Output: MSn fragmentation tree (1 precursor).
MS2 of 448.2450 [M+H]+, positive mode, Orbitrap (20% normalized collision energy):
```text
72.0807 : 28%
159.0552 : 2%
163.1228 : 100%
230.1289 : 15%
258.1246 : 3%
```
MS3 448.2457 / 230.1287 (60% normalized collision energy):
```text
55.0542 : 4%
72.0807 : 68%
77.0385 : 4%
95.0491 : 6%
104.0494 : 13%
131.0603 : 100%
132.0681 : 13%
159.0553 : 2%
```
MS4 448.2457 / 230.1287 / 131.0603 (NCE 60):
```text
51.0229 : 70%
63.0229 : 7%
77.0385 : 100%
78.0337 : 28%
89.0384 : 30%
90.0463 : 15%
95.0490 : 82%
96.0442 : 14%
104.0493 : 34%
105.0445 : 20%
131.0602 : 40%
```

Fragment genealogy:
C24H30N7O2+, minus C11H14N4O gives C13H16N3O+, minus C5H9NO gives C8H7N2+
formula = C24H29N7O2
smiles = CCCC(NC(=O)Cc1ccc(-n2cnnn2)cc1)C(=O)Nc1cccc(N2CCCC2)c1
